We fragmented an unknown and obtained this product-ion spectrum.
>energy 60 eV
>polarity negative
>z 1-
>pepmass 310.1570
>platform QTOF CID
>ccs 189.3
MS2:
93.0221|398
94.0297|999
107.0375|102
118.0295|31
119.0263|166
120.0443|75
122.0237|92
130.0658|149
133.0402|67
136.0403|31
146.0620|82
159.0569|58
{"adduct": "[M-H]-", "formula": "C18H21N3O2", "smiles": "Cc1cccc(N2CCN(C(=O)c3cc[nH]c(=O)c3)CC2)c1C"}
